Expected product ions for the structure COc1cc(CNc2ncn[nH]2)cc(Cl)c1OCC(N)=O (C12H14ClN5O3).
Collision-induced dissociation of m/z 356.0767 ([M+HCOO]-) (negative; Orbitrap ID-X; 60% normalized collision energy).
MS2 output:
Major [>30%]: 82.0276	83.0354
Moderate [5-30%]: 95.0354
